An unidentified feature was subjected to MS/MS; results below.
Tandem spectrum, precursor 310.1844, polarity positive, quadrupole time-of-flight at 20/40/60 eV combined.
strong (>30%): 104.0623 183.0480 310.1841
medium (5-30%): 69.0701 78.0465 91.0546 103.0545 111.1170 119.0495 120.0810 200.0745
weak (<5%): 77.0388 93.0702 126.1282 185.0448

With [M+H]+ as the ion type, we get M = 310.1844 - 1.0073 = 309.1771.
Of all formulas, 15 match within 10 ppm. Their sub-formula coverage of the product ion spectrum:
C15H21F2N5 +2.0 ppm, 95%
C17H27NO2S +2.8 ppm, 99%
C14H23N5O3 -9.6 ppm, 70%
Best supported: C17H27NO2S, mass error +2.8 ppm, RDBE 5.
Assign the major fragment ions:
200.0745 C9H14NO2S+, loss of C8H14
183.0480 C9H11O2S+, loss of C8H17N
120.0810 C8H10N+, loss of C9H18O2S
111.1170 C8H15+, loss of C9H13NO2S
104.0623 C8H8+, loss of C9H20NO2S
103.0545 C8H7+, loss of C9H21NO2S
91.0546 C7H7+, loss of C10H21NO2S; benzyl/tropylium
78.0465 C6H6+, loss of C11H22NO2S
69.0701 C5H9+, loss of C12H19NO2S
Observed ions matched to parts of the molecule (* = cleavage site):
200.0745 *NCc1ccc(CS(C)(=O)=O)cc1
183.0480 *Cc1ccc(CS(C)(=O)=O)cc1
120.0810 *Cc1ccc(CN*)cc1
111.1170 *C1CCC(C)C(C)C1
Note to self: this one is CC1CCC(NCc2ccc(CS(C)(=O)=O)cc2)CC1C, C17H27NO2S.
